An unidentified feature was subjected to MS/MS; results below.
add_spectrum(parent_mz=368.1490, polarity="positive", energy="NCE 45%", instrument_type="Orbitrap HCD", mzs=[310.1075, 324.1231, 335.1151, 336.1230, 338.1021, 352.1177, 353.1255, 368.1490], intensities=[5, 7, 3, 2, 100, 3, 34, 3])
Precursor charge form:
[M+H]+
Mass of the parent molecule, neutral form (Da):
367.1420
Give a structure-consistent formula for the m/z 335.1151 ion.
C20H17NO4+
Can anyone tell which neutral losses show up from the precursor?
CH3 (a methyl radical) to 353.1255
Elemental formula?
C21H21NO5
Identify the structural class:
Isoquinolines and derivatives
List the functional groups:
methoxy, benzene ring, pyridine
Known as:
Oxypalmatine
Elucidated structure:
O=c1c2c(OC)c(OC)ccc2cc2n1CCc1cc(OC)c(OC)cc1-2
Natural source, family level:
Menispermaceae
